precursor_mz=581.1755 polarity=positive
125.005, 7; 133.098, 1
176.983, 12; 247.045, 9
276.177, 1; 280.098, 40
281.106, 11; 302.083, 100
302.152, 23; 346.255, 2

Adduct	[2M+Na]+
Formula	C14H17NO3S
Smiles	Cc1cscc1C(=O)N1CCC2(CC1)CC2C(=O)O
Instrument	Bruker timsTOF Pro 2
Collision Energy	stepped 20/40/60 eV
Ccs	286.8
